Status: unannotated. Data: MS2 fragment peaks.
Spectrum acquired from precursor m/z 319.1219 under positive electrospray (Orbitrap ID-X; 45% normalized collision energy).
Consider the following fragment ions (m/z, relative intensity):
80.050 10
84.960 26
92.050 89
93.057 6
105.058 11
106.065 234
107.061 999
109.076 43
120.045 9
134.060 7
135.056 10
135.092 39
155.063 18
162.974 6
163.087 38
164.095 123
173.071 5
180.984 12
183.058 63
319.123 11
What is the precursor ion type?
[M+H]+
MolecularFormula:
C17H19ClN2O2
Structure, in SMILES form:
Cc1cc(OC(C)C(=O)NCc2cccnc2)cc(C)c1Cl
